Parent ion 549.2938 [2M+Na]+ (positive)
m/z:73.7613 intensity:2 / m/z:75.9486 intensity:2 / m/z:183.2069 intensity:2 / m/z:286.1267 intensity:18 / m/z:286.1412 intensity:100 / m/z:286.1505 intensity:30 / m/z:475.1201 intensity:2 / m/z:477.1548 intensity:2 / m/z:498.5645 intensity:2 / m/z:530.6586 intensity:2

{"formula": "C15H21NO3", "fragments": "286.1412 C15H21NNaO3+", "instrument": "Bruker timsTOF Pro 2", "collision_energy": "20 eV", "ccs": "223.8"}
